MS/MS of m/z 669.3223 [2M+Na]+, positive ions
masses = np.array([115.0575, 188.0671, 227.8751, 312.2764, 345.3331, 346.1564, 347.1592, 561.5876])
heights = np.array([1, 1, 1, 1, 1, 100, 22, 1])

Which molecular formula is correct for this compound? C16H25N3O2S
Molecular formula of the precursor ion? C32H50N6NaO4S2+
Annotation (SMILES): CC(C)CC1C(=O)NCCN1C(=O)c1cnc(C(C)(C)C)s1
Instrument: Bruker timsTOF Pro 2
Collision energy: 20 eV
CCS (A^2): 267.5
